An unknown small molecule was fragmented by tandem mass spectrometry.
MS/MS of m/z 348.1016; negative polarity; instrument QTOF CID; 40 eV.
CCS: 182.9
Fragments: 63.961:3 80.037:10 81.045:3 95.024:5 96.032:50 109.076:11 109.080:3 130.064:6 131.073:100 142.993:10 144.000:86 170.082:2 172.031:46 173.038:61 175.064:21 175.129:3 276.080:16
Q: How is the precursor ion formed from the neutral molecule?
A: [M-H]-
Q: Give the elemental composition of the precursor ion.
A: C16H18N3O4S-
Q: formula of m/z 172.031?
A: C6H8N2O2S-
Q: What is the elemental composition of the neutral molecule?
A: C16H19N3O4S
Q: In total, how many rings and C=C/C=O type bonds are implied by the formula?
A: 9
Q: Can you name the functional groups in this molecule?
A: carboxylic acid, aniline nitrogen, sulfonamide, benzene ring, imidazole
Q: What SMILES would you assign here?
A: CCn1cc(S(=O)(=O)N2CCCc3c(C(=O)O)cccc32)nc1C
